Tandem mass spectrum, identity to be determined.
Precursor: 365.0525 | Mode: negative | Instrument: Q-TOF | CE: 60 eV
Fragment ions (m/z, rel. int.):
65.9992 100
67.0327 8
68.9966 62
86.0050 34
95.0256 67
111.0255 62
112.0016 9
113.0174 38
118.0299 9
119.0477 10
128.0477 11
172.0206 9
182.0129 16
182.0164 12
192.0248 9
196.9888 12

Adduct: [M-H]-
Precursor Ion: C14H13ClF3N2O4-
Formula: C14H14ClF3N2O4
Smiles: O=C(CNC(=O)c1cc(Cl)c2c(c1)OCCCO2)NCC(F)(F)F
